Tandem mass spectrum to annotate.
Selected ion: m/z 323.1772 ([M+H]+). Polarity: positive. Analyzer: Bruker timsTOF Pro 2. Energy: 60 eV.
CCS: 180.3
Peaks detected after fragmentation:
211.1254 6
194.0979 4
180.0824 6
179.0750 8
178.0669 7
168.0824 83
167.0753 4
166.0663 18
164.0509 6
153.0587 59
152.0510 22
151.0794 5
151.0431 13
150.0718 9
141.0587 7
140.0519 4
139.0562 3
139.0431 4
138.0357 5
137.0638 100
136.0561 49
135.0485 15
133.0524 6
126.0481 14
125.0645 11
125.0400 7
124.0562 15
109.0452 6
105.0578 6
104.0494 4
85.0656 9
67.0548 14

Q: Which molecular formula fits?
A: C17H23FN2O3
Q: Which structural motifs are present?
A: amide; methoxy; aniline nitrogen; benzene ring; piperazine; aryl fluoride
Q: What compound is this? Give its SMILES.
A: C1CN(C(=O)C2CCCOC2)CCN1c1ccc(F)c(OC)c1
